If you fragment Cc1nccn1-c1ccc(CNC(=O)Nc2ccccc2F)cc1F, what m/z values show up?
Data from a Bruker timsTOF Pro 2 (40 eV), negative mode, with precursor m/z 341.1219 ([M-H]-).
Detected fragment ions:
strong (>30%): 110.042 [C6H5FN-]
medium (5-30%): 90.035 [C6H4N-] 175.068 [C10H8FN2-]
CCS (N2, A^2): 186.1
